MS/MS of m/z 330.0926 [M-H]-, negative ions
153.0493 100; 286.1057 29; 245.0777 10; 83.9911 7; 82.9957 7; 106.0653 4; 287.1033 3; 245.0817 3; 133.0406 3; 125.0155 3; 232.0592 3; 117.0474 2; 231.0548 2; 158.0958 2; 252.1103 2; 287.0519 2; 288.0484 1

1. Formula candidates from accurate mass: C11H20F3N3OS2 (-0.3 ppm), C16H17N3O3S (+2.5 ppm), C10H19F2N3O5S (-4.4 ppm), C11H24Cl2N3O2P (+4.7 ppm), C8H16ClF2N7O3 (+8.3 ppm); 68 CHNOPSFCl formulas within 10 ppm
2. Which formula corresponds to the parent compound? C16H17N3O3S
3. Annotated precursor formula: C16H16N3O3S-
4. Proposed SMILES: Cc1cnc(C(=O)N2CCCC2c2nc(C(=O)O)cs2)c(C)c1
5. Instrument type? Bruker timsTOF Pro 2
6. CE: 40 eV
7. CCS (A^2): 175.5
